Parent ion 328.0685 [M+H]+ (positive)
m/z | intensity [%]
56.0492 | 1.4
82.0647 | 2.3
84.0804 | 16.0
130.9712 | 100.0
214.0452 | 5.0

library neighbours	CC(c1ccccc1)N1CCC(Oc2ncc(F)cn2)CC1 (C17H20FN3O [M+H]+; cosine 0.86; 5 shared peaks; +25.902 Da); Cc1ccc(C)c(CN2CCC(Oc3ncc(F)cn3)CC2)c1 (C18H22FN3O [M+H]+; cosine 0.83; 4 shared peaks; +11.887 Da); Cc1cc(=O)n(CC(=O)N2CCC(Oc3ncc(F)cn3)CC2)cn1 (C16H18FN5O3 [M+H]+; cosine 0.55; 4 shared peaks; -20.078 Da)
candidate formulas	C11H18FNO5S2 (+0.6 ppm), C14H15ClFN3OS (+1.2 ppm), C10H17NO9S (-3.6 ppm); 39 CHNOPSFCl formulas within 5 ppm
formula	C14H15ClFN3OS
fragments	214.0452 C10H13ClNS+, 84.0804 C5H10N+
diagnostic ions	84.0804 = tetrahydropyridinium (piperidine type)
smiles	O(c1ncc(F)cn1)C1CCN(Cc2ccc(Cl)s2)CC1
name	2-({1-[(5-chlorothiophen-2-yl)methyl]piperidin-4-yl}oxy)-5-fluoropyrimidine
instrument	Orbitrap ID-X
collision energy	NCE 30%
